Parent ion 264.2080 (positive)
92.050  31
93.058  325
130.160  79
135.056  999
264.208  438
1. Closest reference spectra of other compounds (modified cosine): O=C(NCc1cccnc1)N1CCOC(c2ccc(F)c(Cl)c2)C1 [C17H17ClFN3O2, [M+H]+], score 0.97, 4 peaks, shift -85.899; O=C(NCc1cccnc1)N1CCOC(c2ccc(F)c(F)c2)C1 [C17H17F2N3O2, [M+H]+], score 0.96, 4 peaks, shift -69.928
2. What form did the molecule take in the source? [M+H]+
3. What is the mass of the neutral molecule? 263.1998
4. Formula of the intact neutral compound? C15H25N3O
5. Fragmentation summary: 135.056 C7H7N2O+, 130.160 C8H20N+, 93.058 C6H7N+, 92.050 C6H6N+
6. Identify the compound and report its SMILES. CC(C)CN(CC(C)C)C(=O)NCc1cccnc1
7. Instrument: Bruker timsTOF Pro 2
8. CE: stepped 20/40/60 eV
